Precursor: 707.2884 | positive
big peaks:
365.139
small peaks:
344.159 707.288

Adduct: [2M+Na]+
Formula: C18H19FN4O2
Precursor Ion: C36H38F2N8NaO4+
Rdbe: 11
Instrument: Bruker timsTOF Pro 2
Collision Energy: 20 eV
Ccs: 252.4
